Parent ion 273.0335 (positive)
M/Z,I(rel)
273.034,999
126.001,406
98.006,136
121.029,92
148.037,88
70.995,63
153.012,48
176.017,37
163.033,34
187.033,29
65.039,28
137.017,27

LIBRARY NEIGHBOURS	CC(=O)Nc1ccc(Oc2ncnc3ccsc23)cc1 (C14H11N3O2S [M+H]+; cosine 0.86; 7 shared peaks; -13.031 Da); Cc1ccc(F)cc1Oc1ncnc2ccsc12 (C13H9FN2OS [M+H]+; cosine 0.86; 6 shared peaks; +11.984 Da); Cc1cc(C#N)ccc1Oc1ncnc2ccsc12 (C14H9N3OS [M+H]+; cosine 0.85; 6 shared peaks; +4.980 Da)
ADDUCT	[M+H]+
NEUTRAL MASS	272.0256
CANDIDATE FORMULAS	C7H14Cl2N4OS (-1.2 ppm), C13H8N2O3S (+2.4 ppm), C8H3F3N6O2 (-2.7 ppm); 46 CHNOPSFCl formulas within 10 ppm
FORMULA	C13H8N2O3S
FRAGMENTS	153.012 C6H5N2OS+, 121.029 C7H5O2+
GROUPS	benzene ring, thiophene, pyrimidine
SMILES	c1nc(Oc2ccc3c(c2)OCO3)c2sccc2n1
NAME	4-(1,3-dioxaindan-5-yloxy)thieno[3,2-d]pyrimidine
INSTRUMENT	Bruker timsTOF Pro 2
COLLISION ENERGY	20/40/60 eV combined
CCS	159.6
